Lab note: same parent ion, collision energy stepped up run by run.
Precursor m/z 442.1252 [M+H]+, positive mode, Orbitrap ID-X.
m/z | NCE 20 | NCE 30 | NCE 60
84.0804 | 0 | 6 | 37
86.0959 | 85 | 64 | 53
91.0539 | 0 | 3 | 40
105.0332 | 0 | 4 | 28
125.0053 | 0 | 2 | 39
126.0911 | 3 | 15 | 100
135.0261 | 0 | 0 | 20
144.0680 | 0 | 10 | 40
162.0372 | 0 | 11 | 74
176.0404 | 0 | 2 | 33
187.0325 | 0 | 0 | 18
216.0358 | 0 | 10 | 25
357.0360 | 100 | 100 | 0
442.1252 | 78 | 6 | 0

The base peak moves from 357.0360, C17H13N2O3S2+, at the lowest energy to 126.0911, C7H12NO+, at the highest.
What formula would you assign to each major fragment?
357.0360 C17H13N2O3S2+; 216.0358 C11H8N2OS+; 187.0325 C10H7N2S+; 176.0404 C9H8N2S+; 144.0680 C9H8N2+; 126.0911 C7H12NO+; 125.0053 C6H5OS+; 86.0959 C5H12N+
What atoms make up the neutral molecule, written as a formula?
C22H23N3O3S2
Tentative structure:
O=C(CSc1nc(-c2ccccc2)[nH]c1S(=O)(=O)c1ccccc1)N1CCCCC1
